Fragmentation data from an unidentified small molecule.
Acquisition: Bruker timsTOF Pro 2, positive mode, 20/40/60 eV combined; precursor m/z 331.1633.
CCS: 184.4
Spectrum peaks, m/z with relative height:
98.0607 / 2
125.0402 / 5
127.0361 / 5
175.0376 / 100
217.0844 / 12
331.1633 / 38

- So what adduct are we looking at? [M+H]+
- Molecular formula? C16H21F3N2O2
- Deduced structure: C1(C(=O)NCc2ccc(OC(C)C)cc2C(F)(F)F)CCNC1
